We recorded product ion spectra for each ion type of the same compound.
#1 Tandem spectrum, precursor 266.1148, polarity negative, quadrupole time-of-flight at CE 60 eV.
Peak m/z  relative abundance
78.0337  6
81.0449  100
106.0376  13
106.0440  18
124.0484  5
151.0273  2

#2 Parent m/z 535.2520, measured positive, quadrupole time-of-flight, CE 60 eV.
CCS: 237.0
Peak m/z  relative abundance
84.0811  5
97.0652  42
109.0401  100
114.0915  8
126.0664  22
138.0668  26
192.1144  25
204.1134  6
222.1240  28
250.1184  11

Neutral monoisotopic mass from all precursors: 267.1221 from 266.1148 as [M-H]-; 267.1224 from 535.2520 as [2M+H]+.
{"formula": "C12H17N3O4", "fragments": "from the [M-H]- precursor, 81.0449 C4H5N2-, 78.0337 C5H4N-", "smiles": "C(=O)(NCC1(C(=O)O)CCOCC1)c1cc(C)[nH]n1"}
